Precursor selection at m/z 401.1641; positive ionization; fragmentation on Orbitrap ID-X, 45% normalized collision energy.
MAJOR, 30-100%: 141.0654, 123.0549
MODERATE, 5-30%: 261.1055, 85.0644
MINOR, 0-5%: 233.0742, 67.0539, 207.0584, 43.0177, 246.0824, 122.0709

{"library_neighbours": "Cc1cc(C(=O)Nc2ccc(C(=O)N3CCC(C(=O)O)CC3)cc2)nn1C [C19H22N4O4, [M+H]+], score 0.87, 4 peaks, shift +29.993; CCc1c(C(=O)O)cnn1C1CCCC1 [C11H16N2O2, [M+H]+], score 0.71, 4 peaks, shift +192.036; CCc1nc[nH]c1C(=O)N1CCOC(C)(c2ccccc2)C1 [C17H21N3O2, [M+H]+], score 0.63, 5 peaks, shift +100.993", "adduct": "[M+H]+", "candidate_formulas": "C20H24N4O3S (-0.2 ppm), C12H20N10O6 (+0.2 ppm), C15H31Cl2N4O2P (+1.6 ppm), C13H27ClFN6O3P (+3.4 ppm); 63 CHNOPSFCl formulas within 5 ppm", "formula": "C20H24N4O3S", "smiles": "COc1ccc(C)c2sc(N(CC3CCCO3)C(=O)c3cc(C)n(C)n3)nc12"}
